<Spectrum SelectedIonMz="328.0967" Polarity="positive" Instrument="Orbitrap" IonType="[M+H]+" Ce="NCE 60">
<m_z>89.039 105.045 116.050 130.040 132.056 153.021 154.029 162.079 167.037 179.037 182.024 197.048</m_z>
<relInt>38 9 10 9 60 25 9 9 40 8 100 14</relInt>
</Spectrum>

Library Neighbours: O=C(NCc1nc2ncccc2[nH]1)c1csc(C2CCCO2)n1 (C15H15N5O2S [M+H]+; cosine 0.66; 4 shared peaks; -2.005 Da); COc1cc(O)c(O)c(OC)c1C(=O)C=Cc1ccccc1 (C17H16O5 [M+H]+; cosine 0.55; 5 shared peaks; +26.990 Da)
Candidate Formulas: C19H15F2NS (+0.3 ppm), C16H14ClN5O (+2.2 ppm), C16H16F3NOS (-3.2 ppm), C9H16F2N5O4P (-4.2 ppm); 36 CHNOPSFCl formulas within 5 ppm
Formula: C16H14ClN5O
Precursor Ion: C16H15ClN5O+
Rdbe: 12
Groups: amide; aniline nitrogen; benzene ring; aryl chloride
Smiles: C(=O)(Nc1cccc(Cl)c1N(C)C)c1nnc2ccccc2n1
